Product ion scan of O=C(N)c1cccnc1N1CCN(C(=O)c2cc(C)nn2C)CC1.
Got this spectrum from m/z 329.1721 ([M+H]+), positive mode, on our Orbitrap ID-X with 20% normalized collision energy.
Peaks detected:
- +++ over 30%: 312.1455 [C16H18N5O2+] 166.0975 [C8H12N3O+] 123.0553 [C6H7N2O+] 329.1720 [C16H21N6O2+] 190.0975 [C10H12N3O+]
- ++ 5 to 30%: 172.0870 [C10H10N3+] 149.0709 [C8H9N2O+] 174.0663 [C9H8N3O+] 173.0711 [C10H9N2O+] 188.0819 [C10H10N3O+]
- + up to 5%: 216.0770 [C11H10N3O2+] 189.0898
